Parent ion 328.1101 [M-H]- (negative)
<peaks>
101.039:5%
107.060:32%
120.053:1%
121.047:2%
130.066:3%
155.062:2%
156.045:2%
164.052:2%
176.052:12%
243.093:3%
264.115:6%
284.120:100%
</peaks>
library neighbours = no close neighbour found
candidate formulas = C10H24N3O5PS (-0.2 ppm), C17H16FN3O3 (-0.6 ppm), C10H16FN9OS (-2.7 ppm); 55 CHNOPSFCl formulas within 10 ppm
formula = C17H16FN3O3
groups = carboxylic acid; amide; benzene ring; pyrimidine; aryl fluoride
smiles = Cc1ncc(C(=O)N2CCc3cc(F)c(C(=O)O)cc3C2)c(C)n1
instrument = Bruker timsTOF Pro 2
collision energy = stepped 20/40/60 eV
ccs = 205.7
